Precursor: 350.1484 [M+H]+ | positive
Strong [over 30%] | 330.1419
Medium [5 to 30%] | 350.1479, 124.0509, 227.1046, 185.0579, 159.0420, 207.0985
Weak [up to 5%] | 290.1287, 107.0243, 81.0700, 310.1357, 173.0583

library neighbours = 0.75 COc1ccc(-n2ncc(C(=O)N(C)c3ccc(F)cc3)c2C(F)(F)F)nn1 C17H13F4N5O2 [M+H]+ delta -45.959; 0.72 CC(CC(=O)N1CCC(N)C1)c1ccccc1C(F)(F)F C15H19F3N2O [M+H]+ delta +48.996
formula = C18H18F3N3O
fragments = 330.1419 C18H18F2N3O+, 290.1287 C18H16N3O+, 227.1046 C13H14F3+, 207.0985 C13H13F2+, 185.0579 C10H8F3+, 159.0420 C8H6F3+, 124.0509 C5H6N3O+, 107.0243 C5H3N2O+
name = N-({1-[3-(trifluoromethyl)phenyl]cyclopentyl}methyl)pyrazine-2-carboxamide
smiles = O=C(NCC1(c2cccc(C(F)(F)F)c2)CCCC1)c1cnccn1
instrument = Bruker timsTOF Pro 2
collision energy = 20 eV
ccs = 175.7
